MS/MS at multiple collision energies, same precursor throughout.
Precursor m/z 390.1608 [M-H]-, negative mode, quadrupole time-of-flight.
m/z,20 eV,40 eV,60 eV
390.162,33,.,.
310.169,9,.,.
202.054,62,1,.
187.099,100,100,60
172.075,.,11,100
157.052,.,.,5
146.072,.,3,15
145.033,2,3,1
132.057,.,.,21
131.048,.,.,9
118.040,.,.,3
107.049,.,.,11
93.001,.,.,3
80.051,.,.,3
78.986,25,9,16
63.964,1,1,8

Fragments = 202.054 C8H12NO3S-; 187.099 C10H11N4-; 146.072 C8H8N3-; 132.057 C7H6N3-; 107.049 C7H7O-; 78.986 CH3O2S-
Formula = C18H25N5O3S
Smiles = CS(=O)(=O)CC1CCCCN1C(=O)Nc1ccc(-n2nc(C)cc2C)nc1
Name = N-[6-(3,5-dimethyl-1H-pyrazol-1-yl)pyridin-3-yl]-2-(methanesulfonylmethyl)piperidine-1-carboxamide
